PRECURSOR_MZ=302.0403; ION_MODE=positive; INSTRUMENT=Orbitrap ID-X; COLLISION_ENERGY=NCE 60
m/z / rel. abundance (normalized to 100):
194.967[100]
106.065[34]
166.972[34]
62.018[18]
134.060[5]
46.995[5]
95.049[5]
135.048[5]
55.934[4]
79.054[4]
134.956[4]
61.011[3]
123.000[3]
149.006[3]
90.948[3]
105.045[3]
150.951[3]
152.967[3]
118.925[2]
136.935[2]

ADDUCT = [M+H]+
NEUTRAL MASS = 301.0328
PRECURSOR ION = C16H13ClNOS+
FRAGMENTS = 194.967 C9H4ClOS+, 166.972 C8H4ClS+, 106.065 C7H8N+
FORMULA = C16H12ClNOS
RDBE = 11
GROUPS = amide; benzene ring; thiophene; aryl chloride
NAME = 3-chloro-N-methyl-N-phenyl-1-benzothiophene-2-carboxamide
SMILES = CN(C(=O)c1sc2ccccc2c1Cl)c1ccccc1
